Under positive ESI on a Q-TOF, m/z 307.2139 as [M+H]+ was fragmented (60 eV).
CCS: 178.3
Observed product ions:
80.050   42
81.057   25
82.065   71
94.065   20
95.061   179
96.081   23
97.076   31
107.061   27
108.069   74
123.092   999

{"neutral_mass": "306.2056", "precursor_ion": "C16H27N4O2+", "fragments": "123.092 C7H11N2+, 108.069 C6H8N2+, 95.061 C5H7N2+, 82.065 C5H8N+, 80.050 C5H6N+", "formula": "C16H26N4O2", "rdbe": "6", "groups": "amide, tertiary amine, piperazine, pyrazole", "smiles": "Cn1cc(CN2CCN(C(=O)C3CCCO3)CC2)c(CC)n1"}
